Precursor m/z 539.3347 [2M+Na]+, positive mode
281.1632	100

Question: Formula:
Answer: C16H22N2O
Question: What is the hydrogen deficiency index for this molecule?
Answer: 7
Question: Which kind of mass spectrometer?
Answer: Bruker timsTOF Pro 2
Question: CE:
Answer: stepped 20/40/60 eV
Question: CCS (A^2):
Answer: 224.6
